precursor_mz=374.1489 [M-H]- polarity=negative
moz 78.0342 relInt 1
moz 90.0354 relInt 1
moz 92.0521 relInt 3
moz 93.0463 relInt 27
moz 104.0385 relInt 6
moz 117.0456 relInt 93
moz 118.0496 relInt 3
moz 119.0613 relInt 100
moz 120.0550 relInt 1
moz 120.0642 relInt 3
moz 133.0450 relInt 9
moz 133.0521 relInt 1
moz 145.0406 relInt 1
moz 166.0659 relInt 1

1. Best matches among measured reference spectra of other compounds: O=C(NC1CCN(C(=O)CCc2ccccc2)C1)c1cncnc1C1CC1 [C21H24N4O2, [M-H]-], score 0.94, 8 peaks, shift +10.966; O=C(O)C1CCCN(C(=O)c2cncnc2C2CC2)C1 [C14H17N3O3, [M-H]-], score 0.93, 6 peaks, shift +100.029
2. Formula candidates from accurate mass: C20H20F3N3O (+0.9 ppm), C12H30N3O6PS (-8.3 ppm), C18H28ClFNO2P (+8.4 ppm), C10H24F2N7O4P (-9.0 ppm), C11H30N5O3PS2 (+9.1 ppm); 81 CHNOPSFCl formulas within 10 ppm
3. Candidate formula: C20H20F3N3O
4. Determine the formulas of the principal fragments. 133.0450 C9H6F-, 119.0613 C7H7N2-, 117.0456 C7H5N2-, 104.0385 C6H4N2-, 93.0463 C5H5N2-
5. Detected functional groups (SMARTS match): amide, benzene ring, pyrimidine, trifluoromethyl
6. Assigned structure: O=C(NC1CCCC1c1ccccc1C(F)(F)F)c1cncnc1C1CC1
7. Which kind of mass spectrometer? Bruker timsTOF Pro 2
8. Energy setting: 60 eV
9. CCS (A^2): 184.6
